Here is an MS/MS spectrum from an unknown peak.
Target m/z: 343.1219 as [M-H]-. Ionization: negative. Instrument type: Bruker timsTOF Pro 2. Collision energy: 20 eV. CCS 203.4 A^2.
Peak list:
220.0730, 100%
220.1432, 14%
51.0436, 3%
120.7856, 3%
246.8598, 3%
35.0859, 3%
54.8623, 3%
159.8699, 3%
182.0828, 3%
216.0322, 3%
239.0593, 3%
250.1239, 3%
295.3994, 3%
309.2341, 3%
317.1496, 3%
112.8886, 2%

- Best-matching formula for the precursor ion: C17H16FN4O3-
- Composition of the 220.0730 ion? C10H10N3O3-
- Anyone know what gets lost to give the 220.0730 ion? C7H6FN
- Give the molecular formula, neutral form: C17H17FN4O3
- Candidate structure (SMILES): C1(c2noc(CNC(=O)C3CC(=O)N(c4ccc(F)cc4)C3)n2)CC1
